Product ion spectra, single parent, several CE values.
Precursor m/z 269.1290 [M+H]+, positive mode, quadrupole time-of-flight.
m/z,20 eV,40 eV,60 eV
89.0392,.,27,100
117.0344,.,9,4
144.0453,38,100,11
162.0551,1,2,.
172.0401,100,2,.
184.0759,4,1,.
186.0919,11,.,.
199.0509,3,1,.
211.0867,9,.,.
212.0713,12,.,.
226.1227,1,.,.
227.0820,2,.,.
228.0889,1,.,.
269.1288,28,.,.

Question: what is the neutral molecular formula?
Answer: C16H16N2O2
Question: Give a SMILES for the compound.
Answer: c12ccccc1c(=O)[nH]c(C(=O)N(CC=C)CC=C)c2
